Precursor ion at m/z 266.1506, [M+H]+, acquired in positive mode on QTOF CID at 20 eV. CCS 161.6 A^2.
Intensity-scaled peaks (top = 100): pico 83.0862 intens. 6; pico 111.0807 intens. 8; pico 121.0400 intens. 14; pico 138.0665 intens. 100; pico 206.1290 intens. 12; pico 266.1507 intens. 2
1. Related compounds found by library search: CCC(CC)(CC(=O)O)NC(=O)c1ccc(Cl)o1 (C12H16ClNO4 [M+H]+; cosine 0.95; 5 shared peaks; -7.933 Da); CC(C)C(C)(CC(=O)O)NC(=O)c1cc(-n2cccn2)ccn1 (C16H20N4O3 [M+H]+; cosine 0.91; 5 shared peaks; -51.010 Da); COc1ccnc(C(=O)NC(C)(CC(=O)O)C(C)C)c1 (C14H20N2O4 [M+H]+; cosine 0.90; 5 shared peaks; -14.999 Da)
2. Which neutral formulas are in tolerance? C10H20FN3O4 (-1.7 ppm), C13H19N3O3 (+2.6 ppm), C8H20ClN7O (+5.8 ppm), C7H20N7O2P (+6.5 ppm), C13H22ClF2N (+9.2 ppm); 10 CHNOPSFCl formulas within 10 ppm
3. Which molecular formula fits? C13H19N3O3
4. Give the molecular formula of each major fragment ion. 206.1290 C11H16N3O+; 138.0665 C6H8N3O+; 121.0400 C6H5N2O+
5. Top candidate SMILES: CCC(CC)(CC(=O)O)NC(=O)c1ccc(C)nn1
